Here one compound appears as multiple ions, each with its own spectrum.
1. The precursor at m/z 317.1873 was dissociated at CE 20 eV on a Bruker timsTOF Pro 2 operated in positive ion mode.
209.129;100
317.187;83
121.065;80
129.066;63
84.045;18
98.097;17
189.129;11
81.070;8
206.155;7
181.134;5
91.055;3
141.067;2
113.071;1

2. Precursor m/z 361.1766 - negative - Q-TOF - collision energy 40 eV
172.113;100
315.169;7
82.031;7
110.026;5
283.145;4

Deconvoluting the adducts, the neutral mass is 316.1800 from 317.1873 as [M+H]+; 316.1784 from 361.1766 as [M+HCOO]-.
Question: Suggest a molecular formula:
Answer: C18H24N2O3
Question: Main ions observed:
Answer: from the [M+HCOO]- precursor, 315.169 C18H23N2O3-, 283.145 C17H19N2O2-, 172.113 C12H14N-, 110.026 C5H4NO2-, 82.031 C4H4NO-
Question: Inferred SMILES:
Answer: COc1ccccc1C1(CNC(=O)C2CCC(=O)N2)CCCC1
